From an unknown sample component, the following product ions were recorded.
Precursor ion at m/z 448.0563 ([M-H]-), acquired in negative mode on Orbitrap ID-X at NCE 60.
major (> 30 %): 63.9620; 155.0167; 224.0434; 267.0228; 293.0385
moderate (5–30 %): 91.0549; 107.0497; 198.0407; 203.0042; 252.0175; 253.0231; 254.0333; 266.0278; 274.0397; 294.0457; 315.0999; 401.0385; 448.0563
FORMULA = C18H13F6N3O2S
GROUPS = aniline nitrogen; sulfonamide; benzene ring; pyrazole; trifluoromethyl
NAME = Pyr10
SMILES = Cc1ccc(S(=O)(=O)Nc2ccc(-n3nc(C(F)(F)F)cc3C(F)(F)F)cc2)cc1
